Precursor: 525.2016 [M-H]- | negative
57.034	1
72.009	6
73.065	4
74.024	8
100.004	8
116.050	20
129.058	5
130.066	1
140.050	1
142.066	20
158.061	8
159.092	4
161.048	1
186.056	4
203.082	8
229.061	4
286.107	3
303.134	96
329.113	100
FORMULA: C31H30N2O6
PRECURSOR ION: C31H29N2O6-
CLASS: Benzenoids / Fluorenes
SMILES: CC(C)(C)OC(=O)n1cc(CC(NC(=O)OCC2c3ccccc3-c3ccccc32)C(=O)O)c2ccccc21
NAME: Fmoc-D-Trp(Boc)-OH
INSTRUMENT: Orbitrap ID-X
COLLISION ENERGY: stepped or merged NCE 15/20/60
